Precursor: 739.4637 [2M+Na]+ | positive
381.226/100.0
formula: C20H30N4O2
precursor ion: C40H60N8NaO4+
fragments: 381.226 C20H30N4NaO2+
instrument: Bruker timsTOF Pro 2
collision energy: 40 eV
ccs: 280.1
